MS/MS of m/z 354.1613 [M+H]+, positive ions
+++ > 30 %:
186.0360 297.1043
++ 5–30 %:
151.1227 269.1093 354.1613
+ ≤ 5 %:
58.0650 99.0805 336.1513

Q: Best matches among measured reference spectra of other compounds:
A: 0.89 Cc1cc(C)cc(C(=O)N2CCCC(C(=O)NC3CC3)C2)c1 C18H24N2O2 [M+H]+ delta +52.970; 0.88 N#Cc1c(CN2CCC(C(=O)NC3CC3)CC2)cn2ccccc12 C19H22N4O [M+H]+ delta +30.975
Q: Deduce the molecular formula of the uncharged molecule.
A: C17H21F2N3O3
Q: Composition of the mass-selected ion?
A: C17H22F2N3O3+
Q: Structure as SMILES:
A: O=C(NC1CC1)C1CCCN(C(=O)c2cccnc2OCC(F)F)C1
Q: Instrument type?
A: Orbitrap ID-X
Q: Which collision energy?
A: NCE 20
